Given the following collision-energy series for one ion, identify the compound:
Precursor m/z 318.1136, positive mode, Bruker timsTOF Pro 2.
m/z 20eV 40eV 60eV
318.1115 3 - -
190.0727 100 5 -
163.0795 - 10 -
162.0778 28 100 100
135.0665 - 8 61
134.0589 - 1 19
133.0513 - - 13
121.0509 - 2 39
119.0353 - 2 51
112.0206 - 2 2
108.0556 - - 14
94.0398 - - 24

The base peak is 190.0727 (C8H8N5O+) when the collision energy is low and 162.0778 (C7H8N5+) when it is high.
adduct: [M+H]+
fragments: 190.0727 C8H8N5O+; 162.0778 C7H8N5+; 133.0513 C6H5N4+; 121.0509 C5H5N4+; 119.0353 C5H3N4+
formula: C13H15N7OS
smiles: Cc1nc(CNC(=O)CN(C)c2ncnc3nc[nH]c23)cs1
